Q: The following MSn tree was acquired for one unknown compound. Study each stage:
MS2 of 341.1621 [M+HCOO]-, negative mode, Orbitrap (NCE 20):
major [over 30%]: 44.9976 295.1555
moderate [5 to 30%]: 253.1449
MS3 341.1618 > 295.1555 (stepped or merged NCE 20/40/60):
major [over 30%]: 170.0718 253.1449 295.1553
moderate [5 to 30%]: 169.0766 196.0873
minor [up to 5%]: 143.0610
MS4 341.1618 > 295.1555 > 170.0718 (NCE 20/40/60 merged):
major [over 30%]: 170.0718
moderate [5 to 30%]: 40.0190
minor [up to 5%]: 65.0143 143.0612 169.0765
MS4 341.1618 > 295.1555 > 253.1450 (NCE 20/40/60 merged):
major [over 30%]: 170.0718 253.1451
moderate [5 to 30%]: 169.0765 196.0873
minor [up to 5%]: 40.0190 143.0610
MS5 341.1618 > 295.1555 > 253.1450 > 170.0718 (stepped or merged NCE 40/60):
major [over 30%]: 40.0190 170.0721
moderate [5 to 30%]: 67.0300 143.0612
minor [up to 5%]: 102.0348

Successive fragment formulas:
C18H21N4O3- -(CH2O2)-> C17H19N4O- -(C7H11NO)-> C10H8N3-
C18H21N4O3- -(CH2O2)-> C17H19N4O- -(C2H2O)-> C15H17N4- -(C5H9N)-> C10H8N3-
Question: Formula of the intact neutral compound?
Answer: C17H20N4O
Question: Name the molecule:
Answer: 1-{4-[(6-phenylpyrimidin-4-yl)amino]piperidin-1-yl}ethan-1-one
Question: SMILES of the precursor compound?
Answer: CC(=O)N1CCC(Nc2cc(-c3ccccc3)ncn2)CC1
